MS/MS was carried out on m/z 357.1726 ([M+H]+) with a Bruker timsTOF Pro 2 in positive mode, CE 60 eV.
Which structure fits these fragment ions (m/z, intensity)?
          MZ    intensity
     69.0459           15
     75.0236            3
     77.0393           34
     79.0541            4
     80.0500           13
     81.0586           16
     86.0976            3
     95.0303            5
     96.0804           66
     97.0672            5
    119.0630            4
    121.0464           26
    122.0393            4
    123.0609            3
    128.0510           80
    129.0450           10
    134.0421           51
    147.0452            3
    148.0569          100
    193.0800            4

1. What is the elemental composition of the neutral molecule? C19H21FN4O2
2. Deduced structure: N#Cc1ccc(CCC(=O)NC2CC(Cn3ccnc3)CC2O)c(F)c1
